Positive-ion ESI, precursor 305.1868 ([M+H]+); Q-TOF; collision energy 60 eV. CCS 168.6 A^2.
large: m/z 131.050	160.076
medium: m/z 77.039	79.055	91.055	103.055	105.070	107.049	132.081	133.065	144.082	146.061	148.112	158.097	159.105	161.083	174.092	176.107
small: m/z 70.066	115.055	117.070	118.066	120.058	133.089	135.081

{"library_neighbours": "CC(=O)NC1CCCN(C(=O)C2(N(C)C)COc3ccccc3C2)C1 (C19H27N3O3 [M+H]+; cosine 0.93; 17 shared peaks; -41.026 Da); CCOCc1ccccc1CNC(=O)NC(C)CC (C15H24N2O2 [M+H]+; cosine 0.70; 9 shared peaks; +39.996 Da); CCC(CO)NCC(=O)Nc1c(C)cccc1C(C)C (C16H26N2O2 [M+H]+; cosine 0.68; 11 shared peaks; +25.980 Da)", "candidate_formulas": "C17H24N2O3 (+2.7 ppm), C17H24F4 (-6.2 ppm), C10H21FN8O2 (+7.8 ppm); 16 CHNOPSFCl formulas within 10 ppm", "formula": "C17H24N2O3", "fragments": "176.107 C11H14NO+, 174.092 C11H12NO+, 161.083 C10H11NO+, 160.076 C10H10NO+, 148.112 C10H14N+, 131.050 C9H7O+, 105.070 C8H9+, 103.055 C8H7+", "diagnostic_ions": "77.039 = phenyl", "smiles": "CN(C)C1(C(=O)N2CCCC(O)C2)COc2ccccc2C1"}
